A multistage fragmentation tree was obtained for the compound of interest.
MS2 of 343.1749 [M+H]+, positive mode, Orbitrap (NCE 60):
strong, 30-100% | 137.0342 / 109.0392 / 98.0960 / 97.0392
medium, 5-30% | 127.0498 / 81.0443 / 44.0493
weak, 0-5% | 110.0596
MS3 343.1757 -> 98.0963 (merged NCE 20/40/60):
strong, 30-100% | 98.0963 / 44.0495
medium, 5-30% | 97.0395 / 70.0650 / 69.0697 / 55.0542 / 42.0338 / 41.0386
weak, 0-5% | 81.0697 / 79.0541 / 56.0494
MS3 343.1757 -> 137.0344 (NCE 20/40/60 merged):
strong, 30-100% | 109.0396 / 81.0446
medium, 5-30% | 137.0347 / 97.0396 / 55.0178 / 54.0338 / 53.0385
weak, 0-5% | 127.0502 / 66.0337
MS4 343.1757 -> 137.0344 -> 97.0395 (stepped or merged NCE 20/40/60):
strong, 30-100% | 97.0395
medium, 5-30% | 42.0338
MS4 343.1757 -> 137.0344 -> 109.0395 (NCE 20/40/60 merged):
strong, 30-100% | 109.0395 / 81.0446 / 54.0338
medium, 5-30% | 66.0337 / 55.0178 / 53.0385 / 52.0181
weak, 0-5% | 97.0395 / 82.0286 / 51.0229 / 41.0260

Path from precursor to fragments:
C18H23N4O3+ -(C12H11N3O3)-> C6H12N+
C18H23N4O3+ -(C12H18N2O)-> C6H5N2O2+ -(C2O)-> C4H5N2O+
C18H23N4O3+ -(C12H18N2O)-> C6H5N2O2+ -(CO)-> C5H5N2O+
Formula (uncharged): C18H22N4O3. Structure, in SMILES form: Cc1cccc(OCC2CCCN(C(=O)Cn3ncccc3=O)C2)n1.
